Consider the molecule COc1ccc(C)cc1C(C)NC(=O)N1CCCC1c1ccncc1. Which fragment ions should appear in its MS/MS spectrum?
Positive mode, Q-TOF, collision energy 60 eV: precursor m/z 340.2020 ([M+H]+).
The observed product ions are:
70.065:16[C4H8N+] 77.039:9[C6H5+] 80.050:49[C5H6N+] 91.055:65[C7H7+] 93.058:8[C6H7N+] 93.070:6[C7H9+] 103.055:15[C8H7+] 104.062:9[C8H8+] 106.065:4[C7H8N+] 115.055:13[C9H7+] 117.070:32[C9H9+] 119.086:42[C9H11+] 121.076:5[C7H9N2+] 132.069:7[C8H8N2+] 133.065:6[C9H9O+] 134.073:24[C7H8N3+] 145.077:8[C9H9N2+] 147.092:100[C9H11N2+] 149.097:20[C10H13O+]
Ion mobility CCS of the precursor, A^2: 185.3
